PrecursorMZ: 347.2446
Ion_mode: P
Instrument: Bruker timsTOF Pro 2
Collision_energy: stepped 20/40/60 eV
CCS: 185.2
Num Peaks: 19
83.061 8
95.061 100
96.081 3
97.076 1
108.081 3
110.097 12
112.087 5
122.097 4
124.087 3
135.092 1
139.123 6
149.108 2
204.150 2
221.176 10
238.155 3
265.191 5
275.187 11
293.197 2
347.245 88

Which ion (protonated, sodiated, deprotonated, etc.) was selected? [M+H]+
What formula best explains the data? C19H30N4O2
Compound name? N-{6-azaspiro[2.5]octan-1-yl}-3-(cyclopropylmethoxy)-N-[(1-methyl-1H-imidazol-2-yl)methyl]propanamide
Can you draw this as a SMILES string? Cn1ccnc1CN(C(=O)CCOCC1CC1)C1CC12CCNCC2
